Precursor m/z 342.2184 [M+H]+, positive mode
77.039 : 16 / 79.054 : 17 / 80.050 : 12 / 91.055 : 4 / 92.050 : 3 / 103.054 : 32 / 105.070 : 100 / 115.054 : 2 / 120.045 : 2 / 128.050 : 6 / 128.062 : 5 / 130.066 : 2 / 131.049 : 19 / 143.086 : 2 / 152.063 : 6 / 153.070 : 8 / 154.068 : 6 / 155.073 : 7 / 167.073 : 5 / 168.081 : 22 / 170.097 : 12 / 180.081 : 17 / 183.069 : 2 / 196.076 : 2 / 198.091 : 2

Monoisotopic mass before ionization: 341.2103. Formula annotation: C20H27N3O2. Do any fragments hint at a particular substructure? 91.055 = benzyl/tropylium; 77.039 = phenyl. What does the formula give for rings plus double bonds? 9. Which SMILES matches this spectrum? CC(O)CN1CCN(C(=O)c2cccn2CCc2ccccc2)CC1. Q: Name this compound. 1-{4-[1-(2-phenylethyl)-1H-pyrrole-2-carbonyl]piperazin-1-yl}propan-2-ol. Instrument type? Bruker timsTOF Pro 2. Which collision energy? 60 eV. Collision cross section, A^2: 179.4.
